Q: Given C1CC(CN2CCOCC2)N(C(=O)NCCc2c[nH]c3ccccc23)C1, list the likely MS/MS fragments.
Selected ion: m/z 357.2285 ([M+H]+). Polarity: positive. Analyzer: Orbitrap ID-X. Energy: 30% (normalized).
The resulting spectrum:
strong (>30%): 84.0807 171.1493
medium (5-30%): 127.0865 197.1287 270.1606
weak (<5%): 144.0809 357.2284
